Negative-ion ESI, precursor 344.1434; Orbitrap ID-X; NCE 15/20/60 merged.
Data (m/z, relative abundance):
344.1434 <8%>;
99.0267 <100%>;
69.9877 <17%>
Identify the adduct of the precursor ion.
[M-H]-
What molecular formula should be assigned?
C18H23N3O2S
Compound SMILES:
CCCc1nnsc1C(=O)NCC1(c2ccccc2)CCOCC1
